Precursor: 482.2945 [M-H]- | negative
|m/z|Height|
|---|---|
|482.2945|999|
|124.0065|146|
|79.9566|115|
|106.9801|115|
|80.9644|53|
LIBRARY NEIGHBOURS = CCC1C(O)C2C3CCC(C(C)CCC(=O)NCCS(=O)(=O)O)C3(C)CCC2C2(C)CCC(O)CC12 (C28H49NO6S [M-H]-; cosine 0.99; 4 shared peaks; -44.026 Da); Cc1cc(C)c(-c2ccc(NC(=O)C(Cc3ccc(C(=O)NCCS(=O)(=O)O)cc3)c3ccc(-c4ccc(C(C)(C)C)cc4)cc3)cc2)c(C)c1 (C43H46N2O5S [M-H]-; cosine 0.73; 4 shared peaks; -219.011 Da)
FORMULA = C26H45NO5S
DIAGNOSTIC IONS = 124.0065 = taurine, 79.9566 = SO3 radical anion
NP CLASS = Terpenoids / Steroids / Cholane steroids
NAME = Taurolithocholic acid
SMILES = CC(CCC(=O)NCCS(=O)(=O)O)C1CCC2C3CCC4CC(O)CCC4(C)C3CCC12C
INSTRUMENT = Orbitrap ID-X
COLLISION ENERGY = NCE 60%
